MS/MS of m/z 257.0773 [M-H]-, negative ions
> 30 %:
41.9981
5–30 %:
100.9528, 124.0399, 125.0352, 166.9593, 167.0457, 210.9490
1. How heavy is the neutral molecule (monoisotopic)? 258.0852
2. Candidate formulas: C12H19O2PS (+0.9 ppm), C10H14N2O6 (-2.4 ppm), C11H15FN2O2S (+2.9 ppm), C10H17ClF2O3 (+4.4 ppm); 13 CHNOPSFCl formulas within 5 ppm
3. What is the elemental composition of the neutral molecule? C10H14N2O6
4. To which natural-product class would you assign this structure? Carbohydrates; Nucleosides
5. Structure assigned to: 5-Methyluridine
6. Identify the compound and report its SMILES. Cc1cn(C2OC(CO)C(O)C2O)c(=O)[nH]c1=O
7. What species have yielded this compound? Ctenodiscus crispatus
8. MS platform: Orbitrap ID-X
9. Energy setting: NCE 30
